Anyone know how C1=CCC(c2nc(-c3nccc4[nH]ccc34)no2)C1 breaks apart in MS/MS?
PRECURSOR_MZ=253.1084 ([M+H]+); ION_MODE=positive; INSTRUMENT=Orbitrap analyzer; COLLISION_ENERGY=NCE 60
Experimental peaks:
+++ (30-100%) at m/z 67.054.
++ (5-30%) at m/z 159.066 135.055 117.044 65.038.
+ (0-5%) at m/z 160.051 41.038.
